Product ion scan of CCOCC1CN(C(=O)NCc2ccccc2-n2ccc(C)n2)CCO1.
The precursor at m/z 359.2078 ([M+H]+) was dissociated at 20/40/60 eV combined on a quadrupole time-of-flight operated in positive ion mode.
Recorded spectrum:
100.076	3	C5H10NO+
103.055	4
118.066	4	C8H8N+
127.055	4
130.066	13
144.081	17
146.118	36	C7H16NO2+
154.066	10	C11H8N+
156.069	12	C10H8N2+
171.092	100	C11H11N2+
214.098	61	C12H12N3O+
359.209	7	C19H27N4O3+
CCS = 187.4
